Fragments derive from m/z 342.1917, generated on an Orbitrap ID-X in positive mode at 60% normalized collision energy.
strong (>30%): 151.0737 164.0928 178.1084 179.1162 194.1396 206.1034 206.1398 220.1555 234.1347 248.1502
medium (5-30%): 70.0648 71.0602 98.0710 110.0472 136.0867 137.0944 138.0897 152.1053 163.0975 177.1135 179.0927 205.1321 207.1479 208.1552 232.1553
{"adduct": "[M+H]+", "candidate_formulas": "C10H27N7O4S (-0.3 ppm), C14H28FNO7 (-1.6 ppm), C18H23N5O2 (-2.2 ppm); 17 CHNOPSFCl formulas within 5 ppm", "formula": "C18H23N5O2", "groups": "amide, benzene ring, pyrrolidine, pyrimidine", "smiles": "CN(C)c1nc(N2CCCC2)ncc1NC(=O)COc1ccccc1"}
